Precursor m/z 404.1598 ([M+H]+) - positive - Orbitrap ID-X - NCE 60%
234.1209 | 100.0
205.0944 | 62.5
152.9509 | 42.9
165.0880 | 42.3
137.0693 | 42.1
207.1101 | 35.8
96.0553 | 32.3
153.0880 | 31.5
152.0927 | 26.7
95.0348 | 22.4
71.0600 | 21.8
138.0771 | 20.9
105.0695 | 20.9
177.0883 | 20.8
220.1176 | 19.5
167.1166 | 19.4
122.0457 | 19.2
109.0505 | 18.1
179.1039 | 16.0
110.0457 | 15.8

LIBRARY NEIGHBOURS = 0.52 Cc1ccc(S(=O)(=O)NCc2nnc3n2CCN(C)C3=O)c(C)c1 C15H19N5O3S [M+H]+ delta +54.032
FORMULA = C16H21N9O2S
FRAGMENTS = 234.1209 C8H12N9+, 207.1101 C7H11N8+, 205.0944 C7H9N8+
SMILES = N(C)(C)c1nc(N(C)C)nc(N(n2cnnc2)S(=O)(=O)c2ccc(C)cc2)n1
